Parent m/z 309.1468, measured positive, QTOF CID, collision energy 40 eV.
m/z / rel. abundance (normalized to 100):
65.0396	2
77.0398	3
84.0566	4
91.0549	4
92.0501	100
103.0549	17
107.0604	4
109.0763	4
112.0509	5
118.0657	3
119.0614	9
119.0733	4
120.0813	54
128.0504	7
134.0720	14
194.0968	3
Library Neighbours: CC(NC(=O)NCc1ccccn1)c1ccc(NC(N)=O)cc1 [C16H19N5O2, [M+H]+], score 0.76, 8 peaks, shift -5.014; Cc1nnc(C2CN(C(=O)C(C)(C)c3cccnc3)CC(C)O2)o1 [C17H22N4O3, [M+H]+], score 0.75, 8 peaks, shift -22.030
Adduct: [M+H]+
Candidate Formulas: C8H18ClFN10 (+2.2 ppm), C16H16N6O (+3.1 ppm), C20H20O3 (-5.6 ppm), C13H26ClN2O2P (-8.2 ppm); 36 CHNOPSFCl formulas within 10 ppm
Formula: C16H16N6O
Diagnostic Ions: 91.0549 = benzyl/tropylium; 77.0398 = phenyl
Smiles: O=C(NCc1ccccn1)C(Cc1ccccc1)n1cnnn1
